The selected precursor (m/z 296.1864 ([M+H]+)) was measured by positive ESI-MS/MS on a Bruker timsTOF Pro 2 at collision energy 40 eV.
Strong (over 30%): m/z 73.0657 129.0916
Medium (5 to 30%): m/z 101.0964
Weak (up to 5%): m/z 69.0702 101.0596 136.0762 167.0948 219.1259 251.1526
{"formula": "C16H25NO4", "rdbe": "5", "smiles": "COC(=O)C(C)(C)CCN1CCOC(c2ccc(C)o2)C1"}
